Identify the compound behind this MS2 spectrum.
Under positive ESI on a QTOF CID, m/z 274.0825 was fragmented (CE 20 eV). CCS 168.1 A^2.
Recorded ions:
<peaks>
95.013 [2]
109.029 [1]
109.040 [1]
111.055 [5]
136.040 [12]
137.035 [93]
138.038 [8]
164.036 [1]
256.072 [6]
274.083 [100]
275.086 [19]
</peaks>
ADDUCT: [M+H]+
FORMULA: C13H11N3O4
SMILES: Cn1nc(C(=O)Nc2ccc3c(c2)OCO3)ccc1=O
NAME: N-(1,3-dioxaindan-5-yl)-1-methyl-6-oxo-1,6-dihydropyridazine-3-carboxamide
